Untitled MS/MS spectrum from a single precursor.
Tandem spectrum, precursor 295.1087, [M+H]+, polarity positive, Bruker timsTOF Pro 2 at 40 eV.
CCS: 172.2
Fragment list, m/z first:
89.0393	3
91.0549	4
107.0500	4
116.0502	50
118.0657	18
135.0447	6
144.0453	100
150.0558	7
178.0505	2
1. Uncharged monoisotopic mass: 294.1004
2. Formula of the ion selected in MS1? C17H15N2O3+
3. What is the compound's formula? C17H14N2O3
4. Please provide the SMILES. Cc1ccc(C(=O)O)cc1NC(=O)c1ccc2cc[nH]c2c1
5. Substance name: 3-(1H-indole-6-amido)-4-methylbenzoic acid
